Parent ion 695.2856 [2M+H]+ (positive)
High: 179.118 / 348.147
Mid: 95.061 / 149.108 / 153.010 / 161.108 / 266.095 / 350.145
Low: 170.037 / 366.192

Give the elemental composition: C18H22ClN3O2. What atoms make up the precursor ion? C36H45Cl2N6O4+. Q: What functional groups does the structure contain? amide, alcohol, benzene ring, pyrazole, aryl chloride. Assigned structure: Cc1ccc(C(=O)NC(c2cnn(C)c2)C2(CO)CCC2)c(Cl)c1. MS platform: Bruker timsTOF Pro 2. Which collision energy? 20/40/60 eV combined. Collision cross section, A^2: 264.1.
